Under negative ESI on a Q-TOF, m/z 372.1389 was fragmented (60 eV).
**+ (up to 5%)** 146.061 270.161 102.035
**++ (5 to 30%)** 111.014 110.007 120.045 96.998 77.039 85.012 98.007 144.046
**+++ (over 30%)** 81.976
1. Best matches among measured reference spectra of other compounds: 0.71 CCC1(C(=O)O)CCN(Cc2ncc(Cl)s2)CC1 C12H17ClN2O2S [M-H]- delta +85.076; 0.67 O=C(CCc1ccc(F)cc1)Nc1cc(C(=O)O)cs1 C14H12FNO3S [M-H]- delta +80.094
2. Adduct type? [M-H]-
3. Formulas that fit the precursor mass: C19H23N3O3S (+0.4 ppm), C17H25FNO5P (+2.0 ppm), C14H23F4N3O2S (+3.9 ppm); 86 CHNOPSFCl formulas within 10 ppm
4. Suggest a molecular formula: C19H23N3O3S
5. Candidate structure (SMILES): OC(=O)c1cccc(C(=O)N2CCC(CN(C)Cc3scnc3C)C2)c1
